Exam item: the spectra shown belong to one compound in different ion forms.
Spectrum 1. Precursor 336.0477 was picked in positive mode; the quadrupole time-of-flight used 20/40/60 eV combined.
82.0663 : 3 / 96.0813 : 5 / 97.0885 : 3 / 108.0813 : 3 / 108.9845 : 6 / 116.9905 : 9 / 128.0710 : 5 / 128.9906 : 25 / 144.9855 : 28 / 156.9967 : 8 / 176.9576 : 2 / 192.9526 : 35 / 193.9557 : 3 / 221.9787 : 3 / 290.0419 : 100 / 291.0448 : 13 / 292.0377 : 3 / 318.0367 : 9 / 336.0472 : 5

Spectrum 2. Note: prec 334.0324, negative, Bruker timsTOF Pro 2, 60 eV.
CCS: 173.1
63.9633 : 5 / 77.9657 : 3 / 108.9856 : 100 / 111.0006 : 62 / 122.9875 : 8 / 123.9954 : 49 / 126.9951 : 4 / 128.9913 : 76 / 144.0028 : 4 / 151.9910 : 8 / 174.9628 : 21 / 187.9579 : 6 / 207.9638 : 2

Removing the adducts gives 335.0404 from 336.0477 as [M+H]+, 335.0397 from 334.0324 as [M-H]-.
Q: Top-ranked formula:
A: C13H15ClFNO4S
Q: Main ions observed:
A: from the [M+H]+ precursor, 318.0367 C13H14ClFNO3S+, 290.0419 C12H14ClFNO2S+, 192.9526 C6H3ClFO2S+, 128.9906 C6H3ClF+, 108.9845 C6H2Cl+
Q: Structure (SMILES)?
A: C1CCN(S(=O)(=O)c2ccc(Cl)cc2F)C(C)C1C(=O)O
